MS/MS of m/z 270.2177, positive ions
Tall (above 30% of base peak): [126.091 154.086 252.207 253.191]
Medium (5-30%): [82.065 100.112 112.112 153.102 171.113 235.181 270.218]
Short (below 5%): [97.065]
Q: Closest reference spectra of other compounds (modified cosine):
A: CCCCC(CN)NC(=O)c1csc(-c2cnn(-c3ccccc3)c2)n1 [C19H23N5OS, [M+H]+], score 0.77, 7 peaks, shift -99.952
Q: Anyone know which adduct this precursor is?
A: [M+H]+
Q: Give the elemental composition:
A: C14H27N3O2
Q: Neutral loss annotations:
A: H3N (ammonia) to 253.191, H2O (water) to 252.207
Q: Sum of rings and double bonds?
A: 3
Q: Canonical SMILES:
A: CCC(N)(CC)CNC(=O)C12CNCC1CCOC2
Q: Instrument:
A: Orbitrap ID-X
Q: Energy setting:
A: NCE 30
